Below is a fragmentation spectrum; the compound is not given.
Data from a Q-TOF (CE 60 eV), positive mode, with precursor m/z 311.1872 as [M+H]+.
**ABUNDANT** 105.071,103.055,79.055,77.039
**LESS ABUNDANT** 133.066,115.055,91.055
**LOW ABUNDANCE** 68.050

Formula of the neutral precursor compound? C18H22N4O. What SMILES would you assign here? CCc1ccccc1C(=O)NCc1nnc(C2CC2)n1C1CC1. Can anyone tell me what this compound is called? N-[(4,5-dicyclopropyl-4H-1,2,4-triazol-3-yl)methyl]-2-ethylbenzamide.
